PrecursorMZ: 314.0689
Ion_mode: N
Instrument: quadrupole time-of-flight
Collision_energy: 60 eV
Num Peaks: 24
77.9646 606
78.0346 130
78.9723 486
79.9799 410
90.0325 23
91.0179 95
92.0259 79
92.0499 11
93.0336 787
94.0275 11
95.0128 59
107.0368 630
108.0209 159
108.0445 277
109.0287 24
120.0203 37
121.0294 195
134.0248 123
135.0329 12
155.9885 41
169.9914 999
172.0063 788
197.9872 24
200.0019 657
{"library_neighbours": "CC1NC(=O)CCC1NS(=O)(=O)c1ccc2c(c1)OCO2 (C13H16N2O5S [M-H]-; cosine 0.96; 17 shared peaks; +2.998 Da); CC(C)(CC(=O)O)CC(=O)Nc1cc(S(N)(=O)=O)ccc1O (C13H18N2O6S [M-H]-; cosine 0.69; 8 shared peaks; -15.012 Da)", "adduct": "[M-H]-", "formula": "C13H17NO6S", "fragments": "200.0019 C7H6NO4S-; 172.0063 C6H6NO3S-; 169.9914 C6H4NO3S-; 121.0294 C7H5O2-; 93.0336 C6H5O-; 79.9799 H2NO2S-; 78.9723 HNO2S-; 77.9646 NO2S-", "groups": "carboxylic acid; sulfonamide; benzene ring", "smiles": "CC(C)C(CNS(=O)(=O)c1ccc2c(c1)OCO2)C(=O)O", "name": "2-[(1,3-dioxaindane-5-sulfonamido)methyl]-3-methylbutanoic acid"}
